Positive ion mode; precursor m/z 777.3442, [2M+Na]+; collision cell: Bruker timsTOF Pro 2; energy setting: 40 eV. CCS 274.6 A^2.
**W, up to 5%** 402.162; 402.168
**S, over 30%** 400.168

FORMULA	C19H27N3O3S
RDBE	8
